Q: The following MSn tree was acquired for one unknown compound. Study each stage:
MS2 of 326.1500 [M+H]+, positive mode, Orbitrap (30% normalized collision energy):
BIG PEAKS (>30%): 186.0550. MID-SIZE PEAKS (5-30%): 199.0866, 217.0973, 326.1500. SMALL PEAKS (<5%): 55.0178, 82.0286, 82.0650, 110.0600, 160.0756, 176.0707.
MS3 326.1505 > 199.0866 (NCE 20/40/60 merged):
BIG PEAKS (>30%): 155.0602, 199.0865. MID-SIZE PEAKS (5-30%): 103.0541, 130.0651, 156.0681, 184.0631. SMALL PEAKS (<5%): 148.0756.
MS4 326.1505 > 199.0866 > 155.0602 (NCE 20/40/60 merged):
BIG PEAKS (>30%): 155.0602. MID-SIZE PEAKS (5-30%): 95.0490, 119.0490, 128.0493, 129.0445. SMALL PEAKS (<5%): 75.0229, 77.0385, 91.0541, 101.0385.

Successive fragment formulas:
C18H20N3O3+ -(C6H9NO2)-> C12H11N2O+ -(C2H4O)-> C10H7N2+
{"formula": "C18H19N3O3", "smiles": "CCc1nocc1CN(C)C(=O)c1ccc2c(C)cc(=O)[nH]c2c1"}
